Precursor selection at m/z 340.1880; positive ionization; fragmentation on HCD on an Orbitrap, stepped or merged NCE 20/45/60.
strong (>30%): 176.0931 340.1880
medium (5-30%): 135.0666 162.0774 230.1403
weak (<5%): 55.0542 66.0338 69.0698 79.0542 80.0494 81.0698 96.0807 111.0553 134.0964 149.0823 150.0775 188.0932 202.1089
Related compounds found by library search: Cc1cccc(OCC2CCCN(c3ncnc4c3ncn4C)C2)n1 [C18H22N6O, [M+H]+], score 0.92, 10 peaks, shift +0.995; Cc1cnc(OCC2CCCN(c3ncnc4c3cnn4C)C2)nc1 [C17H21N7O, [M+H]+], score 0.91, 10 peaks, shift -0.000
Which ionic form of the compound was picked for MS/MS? [M+H]+
MolecularFormula: C17H21N7O
Ion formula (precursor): C17H22N7O+
MS2 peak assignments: 230.1403 C12H16N5+, 176.0931 C8H10N5+, 162.0774 C7H8N5+, 135.0666 C6H7N4+, 111.0553 C5H7N2O+, 96.0807 C6H10N+, 81.0698 C6H9+
Q: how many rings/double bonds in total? 11
Canonical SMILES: c1cc2nnc(C)n2nc1N1CCCC(COc2ncc(C)cn2)C1
